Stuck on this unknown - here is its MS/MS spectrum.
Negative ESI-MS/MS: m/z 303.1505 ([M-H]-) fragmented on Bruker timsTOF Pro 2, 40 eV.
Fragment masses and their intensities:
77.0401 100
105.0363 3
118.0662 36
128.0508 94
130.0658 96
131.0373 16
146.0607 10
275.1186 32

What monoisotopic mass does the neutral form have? 304.1576
Report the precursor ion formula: C20H19N2O-
Top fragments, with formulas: 130.0658 C9H8N-, 128.0508 C9H6N-, 77.0401 C6H5-
m/z 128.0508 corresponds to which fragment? C9H6N-
Going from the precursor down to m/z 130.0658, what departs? C11H11NO
Write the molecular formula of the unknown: C20H20N2O
What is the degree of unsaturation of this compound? 12
Functional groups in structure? amide, benzene ring, indole
Deduced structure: O=C(Cc1c[nH]c2ccccc12)NC1(c2ccccc2)CCC1
Name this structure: 2-(1H-indol-3-yl)-N-(1-phenylcyclobutyl)acetamide
